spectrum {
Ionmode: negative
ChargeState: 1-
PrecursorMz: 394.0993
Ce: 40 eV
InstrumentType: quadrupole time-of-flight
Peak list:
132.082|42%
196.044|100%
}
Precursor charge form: [M+Cl]-
Top-ranked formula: C18H21N3O3S
What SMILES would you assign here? C(C)(Cc1ccncc1)NC(=O)N1CCS(=O)(=O)c2ccccc2C1
